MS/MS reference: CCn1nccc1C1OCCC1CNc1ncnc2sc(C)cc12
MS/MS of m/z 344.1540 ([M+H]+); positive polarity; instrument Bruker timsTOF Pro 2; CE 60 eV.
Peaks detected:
178.044 = 1000 | 149.018 = 749 | 124.022 = 282 | 151.033 = 252 | 121.076 = 215 | 144.055 = 115 | 94.066 = 94 | 81.045 = 90 | 122.006 = 83 | 117.045 = 73 | 119.060 = 72 | 167.118 = 59 | 137.108 = 55 | 109.076 = 52 | 97.011 = 51 | 151.014 = 49 | 180.040 = 49 | 107.061 = 43
